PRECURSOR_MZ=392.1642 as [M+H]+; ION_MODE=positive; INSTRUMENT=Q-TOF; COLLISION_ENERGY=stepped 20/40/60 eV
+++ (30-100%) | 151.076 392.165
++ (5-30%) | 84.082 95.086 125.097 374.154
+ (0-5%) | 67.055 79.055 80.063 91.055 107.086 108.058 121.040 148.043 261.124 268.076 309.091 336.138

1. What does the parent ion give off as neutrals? H2O (water) to 374.154
2. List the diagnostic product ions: 84.082 = tetrahydropyridinium (piperidine type)
3. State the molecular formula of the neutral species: C19H25N3O4S
4. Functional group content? amide; sulfonamide; pyridine; piperidine; furan
5. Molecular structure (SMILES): CCc1cc(C(=O)Nc2ccc(S(=O)(=O)N3CCCCC3)cn2)oc1CC
